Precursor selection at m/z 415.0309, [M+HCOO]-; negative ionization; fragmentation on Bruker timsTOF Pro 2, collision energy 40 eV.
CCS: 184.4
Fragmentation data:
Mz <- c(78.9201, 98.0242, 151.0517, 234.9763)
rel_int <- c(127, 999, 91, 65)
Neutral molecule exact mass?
370.0328
What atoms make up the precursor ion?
C16H17BrFN2O5-
Assign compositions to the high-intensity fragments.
151.0517 C7H7N2O2-, 98.0242 C4H4NO2-, 78.9201 Br-
Peak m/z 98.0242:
C4H4NO2-
Loss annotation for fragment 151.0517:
C9H10BrFO3
Any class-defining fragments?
78.9201 = bromide
Which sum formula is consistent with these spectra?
C15H16BrFN2O3
Anyone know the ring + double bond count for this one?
8
What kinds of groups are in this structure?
amide; imide; benzene ring; aryl fluoride; aryl bromide
Molecular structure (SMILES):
O=C(CCN1C(=O)CCC1=O)NCCc1ccc(F)c(Br)c1
